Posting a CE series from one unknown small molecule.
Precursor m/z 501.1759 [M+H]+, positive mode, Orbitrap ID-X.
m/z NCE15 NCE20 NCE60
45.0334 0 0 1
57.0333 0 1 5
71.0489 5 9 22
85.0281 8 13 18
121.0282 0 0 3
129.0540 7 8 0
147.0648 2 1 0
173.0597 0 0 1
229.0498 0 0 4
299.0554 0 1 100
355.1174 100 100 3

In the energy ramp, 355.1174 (C20H19O6+) starts as the base peak and 299.0554 (C16H11O6+) ends as it.
fragments	355.1174 C20H19O6+, 299.0554 C16H11O6+, 85.0281 C4H5O2+, 71.0489 C4H7O+
formula	C26H28O10
class	Phenylpropanoids and polyketides > Flavonoids
smiles	CC(C)=CCc1c(O)cc(O)c2c(=O)c(OC3OC(C)C(O)C(O)C3O)c(-c3ccc(O)cc3)oc12
name	Baohuoside II
